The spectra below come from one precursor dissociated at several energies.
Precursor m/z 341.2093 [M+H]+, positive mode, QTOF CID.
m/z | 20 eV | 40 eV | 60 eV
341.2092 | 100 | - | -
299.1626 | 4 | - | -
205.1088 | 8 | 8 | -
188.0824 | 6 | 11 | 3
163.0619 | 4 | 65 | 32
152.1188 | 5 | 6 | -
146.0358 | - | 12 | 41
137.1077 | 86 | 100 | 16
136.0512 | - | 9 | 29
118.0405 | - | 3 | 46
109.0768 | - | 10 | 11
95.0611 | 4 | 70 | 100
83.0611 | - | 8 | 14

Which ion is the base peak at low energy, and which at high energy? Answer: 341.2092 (C18H25N6O+) and 95.0611 (C5H7N2+), respectively.
Identify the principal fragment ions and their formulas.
188.0824 C10H10N3O+, 163.0619 C7H7N4O+, 146.0358 C7H4N3O+, 137.1077 C8H13N2+, 136.0512 C6H6N3O+, 118.0405 C6H4N3+, 95.0611 C5H7N2+, 83.0611 C4H7N2+
Which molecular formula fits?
C18H24N6O
Give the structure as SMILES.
CC(C)C(NC(=O)c1cnc2c(cnn2C(C)C)c1)c1cnn(C)c1
Best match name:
N-[2-methyl-1-(1-methyl-1H-pyrazol-4-yl)propyl]-1-(propan-2-yl)-1H-pyrazolo[3,4-b]pyridine-5-carboxamide
